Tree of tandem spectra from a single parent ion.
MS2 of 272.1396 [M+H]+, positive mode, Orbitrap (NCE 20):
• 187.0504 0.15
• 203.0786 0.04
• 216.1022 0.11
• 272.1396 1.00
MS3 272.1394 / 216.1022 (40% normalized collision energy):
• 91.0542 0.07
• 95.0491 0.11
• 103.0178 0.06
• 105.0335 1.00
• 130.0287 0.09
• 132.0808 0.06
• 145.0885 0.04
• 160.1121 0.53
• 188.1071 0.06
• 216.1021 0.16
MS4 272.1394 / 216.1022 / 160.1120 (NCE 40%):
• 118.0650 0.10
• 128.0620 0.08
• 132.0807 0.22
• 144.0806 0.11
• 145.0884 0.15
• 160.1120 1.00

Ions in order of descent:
C15H18N3O2+, minus C2H4N2 gives C13H14NO2+, minus C2O2 gives C11H14N+
Assigned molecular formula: C15H17N3O2
SMILES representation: n1oc(-c2ccc(C(=O)N3CCCCC3)cc2)nc1C
